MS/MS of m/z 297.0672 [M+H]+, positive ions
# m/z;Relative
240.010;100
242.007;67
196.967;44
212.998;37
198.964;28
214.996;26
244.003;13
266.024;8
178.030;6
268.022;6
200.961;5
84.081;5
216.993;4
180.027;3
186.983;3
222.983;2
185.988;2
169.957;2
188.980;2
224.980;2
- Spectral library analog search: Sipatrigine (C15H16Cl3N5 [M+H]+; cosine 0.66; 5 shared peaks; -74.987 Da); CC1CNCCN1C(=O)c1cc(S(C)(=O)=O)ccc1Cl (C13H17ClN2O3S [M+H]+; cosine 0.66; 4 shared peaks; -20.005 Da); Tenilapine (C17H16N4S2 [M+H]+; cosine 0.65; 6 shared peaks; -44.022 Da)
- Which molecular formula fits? C13H14Cl2N4
- Which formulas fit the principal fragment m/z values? 266.024 C12H10Cl2N3+; 240.010 C10H8Cl2N3+; 196.967 C8H3Cl2N2+; 84.081 C5H10N+
- Losses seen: CH5N (methylamine) to 266.024
- Which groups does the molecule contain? tertiary amine, benzene ring, piperazine, aryl chloride
- Proposed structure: CN1CCN(c2cnc3cc(Cl)c(Cl)cc3n2)CC1
- Instrument: Bruker timsTOF Pro 2
- Collision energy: 40 eV
- Collision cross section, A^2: 169.5
